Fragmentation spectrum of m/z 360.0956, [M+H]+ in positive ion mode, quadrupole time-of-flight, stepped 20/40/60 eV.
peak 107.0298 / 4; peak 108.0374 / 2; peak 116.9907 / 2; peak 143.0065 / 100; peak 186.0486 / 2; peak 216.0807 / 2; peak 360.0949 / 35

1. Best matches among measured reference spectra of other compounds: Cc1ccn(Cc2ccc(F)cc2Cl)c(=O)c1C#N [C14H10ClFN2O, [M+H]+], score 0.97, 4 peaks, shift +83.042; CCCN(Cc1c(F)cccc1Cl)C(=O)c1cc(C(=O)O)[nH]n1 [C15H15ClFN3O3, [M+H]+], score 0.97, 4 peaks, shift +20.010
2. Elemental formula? C15H19ClFN3O2S
3. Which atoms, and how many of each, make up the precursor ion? C15H20ClFN3O2S+
4. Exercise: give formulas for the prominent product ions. 143.0065 C7H5ClF+; 107.0298 C7H4F+
5. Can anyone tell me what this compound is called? 4-({4-[(2-chloro-4-fluorophenyl)methyl]piperazin-1-yl}sulfonyl)butanenitrile
6. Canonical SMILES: N#CCCCS(=O)(=O)N1CCN(Cc2ccc(F)cc2Cl)CC1
